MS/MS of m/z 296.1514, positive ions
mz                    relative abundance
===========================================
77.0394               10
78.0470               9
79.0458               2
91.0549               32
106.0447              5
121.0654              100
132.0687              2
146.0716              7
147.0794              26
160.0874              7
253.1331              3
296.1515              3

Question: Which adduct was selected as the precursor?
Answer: [M+H]+
Question: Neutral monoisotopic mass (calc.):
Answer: 295.1433
Question: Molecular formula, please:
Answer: C16H17N5O
Question: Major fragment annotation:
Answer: 121.0654 C8H9O+; 91.0549 C7H7+; 78.0470 C6H6+; 77.0394 C6H5+
Question: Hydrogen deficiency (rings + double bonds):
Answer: 11
Question: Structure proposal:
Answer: COc1cccc(CNc2cccc(-n3nnnc3C)c2)c1
Question: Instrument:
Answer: Bruker timsTOF Pro 2
Question: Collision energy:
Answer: 20/40/60 eV combined
Question: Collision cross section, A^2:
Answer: 172.0
